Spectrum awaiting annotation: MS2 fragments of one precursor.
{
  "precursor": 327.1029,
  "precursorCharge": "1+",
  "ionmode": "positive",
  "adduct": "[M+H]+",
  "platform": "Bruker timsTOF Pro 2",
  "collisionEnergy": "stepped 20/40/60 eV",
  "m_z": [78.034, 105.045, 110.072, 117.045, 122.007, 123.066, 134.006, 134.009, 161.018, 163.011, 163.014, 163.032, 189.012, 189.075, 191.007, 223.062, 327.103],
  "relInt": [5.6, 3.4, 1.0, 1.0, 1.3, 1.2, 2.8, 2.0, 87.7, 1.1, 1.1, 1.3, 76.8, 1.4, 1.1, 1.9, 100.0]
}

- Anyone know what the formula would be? C15H14N6OS
- Proposed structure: Cc1nnc2n1CCN(C(=O)c1cnc(-c3ccccn3)s1)C2
- Library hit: 2-(5-{3-methyl-5H,6H,7H,8H-[1,2,4]triazolo[4,3-a]pyrazine-7-carbonyl}-1,3-thiazol-2-yl)pyridine
